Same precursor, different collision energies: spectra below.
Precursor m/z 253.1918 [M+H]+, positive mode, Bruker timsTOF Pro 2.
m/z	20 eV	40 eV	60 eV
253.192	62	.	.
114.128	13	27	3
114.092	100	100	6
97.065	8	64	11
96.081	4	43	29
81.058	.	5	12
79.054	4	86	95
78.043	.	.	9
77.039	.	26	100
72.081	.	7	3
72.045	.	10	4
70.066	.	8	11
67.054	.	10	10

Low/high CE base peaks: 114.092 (C6H12NO+) / 77.039 (C6H5+).
FRAGMENTS: 114.128 C7H16N+; 114.092 C6H12NO+; 97.065 C6H9O+; 96.081 C6H10N+; 81.058 C5H7N+; 79.054 C6H7+; 77.039 C6H5+; 72.045 C3H6NO+
FORMULA: C14H24N2O2
SMILES: CCCC1(CNC(=O)NC2CC3CCC2O3)CC1
